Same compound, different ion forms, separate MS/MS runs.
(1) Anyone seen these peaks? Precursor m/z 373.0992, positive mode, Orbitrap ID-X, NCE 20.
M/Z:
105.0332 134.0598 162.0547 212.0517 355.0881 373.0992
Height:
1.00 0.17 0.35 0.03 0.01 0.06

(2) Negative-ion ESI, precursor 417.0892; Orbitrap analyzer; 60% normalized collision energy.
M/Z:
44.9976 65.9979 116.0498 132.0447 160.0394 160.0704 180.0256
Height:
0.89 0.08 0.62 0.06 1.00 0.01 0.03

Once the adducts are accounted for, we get 372.0919 from 373.0992 as [M+H]+; 372.0910 from 417.0892 as [M+HCOO]-.
FORMULA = C19H14F2N2O4
FRAGMENTS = from the [M+H]+ precursor, 212.0517 C10H8F2NO2+; 162.0547 C9H8NO2+; 134.0598 C8H8NO+; 105.0332 C7H5O+
SMILES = O=C(CNC(=O)c1ccccc1)OCc1cc(-c2ccc(F)cc2F)on1
